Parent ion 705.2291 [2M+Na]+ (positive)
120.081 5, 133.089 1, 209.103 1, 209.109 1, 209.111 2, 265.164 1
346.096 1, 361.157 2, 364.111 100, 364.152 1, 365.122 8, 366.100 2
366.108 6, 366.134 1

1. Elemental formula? C18H19N3O2S
2. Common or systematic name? N-(3-methylphenyl)-3-(6-methylpyridine-3-carbonyl)-1,3-thiazolidine-4-carboxamide
3. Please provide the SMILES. c1cc(C(=O)N2CSCC2C(=O)Nc2cccc(C)c2)cnc1C
4. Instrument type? Bruker timsTOF Pro 2
5. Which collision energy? 60 eV
6. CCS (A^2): 261.1
